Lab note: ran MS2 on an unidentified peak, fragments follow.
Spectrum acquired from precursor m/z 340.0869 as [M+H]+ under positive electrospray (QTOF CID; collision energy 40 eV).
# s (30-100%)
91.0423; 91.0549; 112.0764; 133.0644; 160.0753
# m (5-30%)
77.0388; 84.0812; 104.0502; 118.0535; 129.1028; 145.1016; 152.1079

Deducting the [M+H]+ adduct from the precursor gives 340.0869 - 1.0073 = 339.0796 Da.
Formula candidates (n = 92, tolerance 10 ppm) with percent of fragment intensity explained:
C11H16F2N3O5P +0.2 ppm, 100%
C13H14FN5O3S -1.5 ppm, 100%
C10H12F3N5O5 +1.7 ppm, 100%
C16H13N5O2S +1.9 ppm, 100%
C14H18N3O3PS -3.0 ppm, 100%
Tie-break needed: C16H13N5O2S = C10H12F3N5O5 on fragment coverage. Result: C16H13N5O2S (+1.9 ppm, RDBE 13).
Given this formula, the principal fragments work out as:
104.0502 C7H6N+, loss of C9H8N4O2S
91.0549 C7H7+, loss of C9H7N5O2S
77.0388 C6H5+, loss of C10H9N5O2S; phenyl
Pretty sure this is Cc1cc(C#N)ccc1S(=O)(=O)Nc1ncn(-c2ccccc2)n1 - formula checks out as C16H13N5O2S.
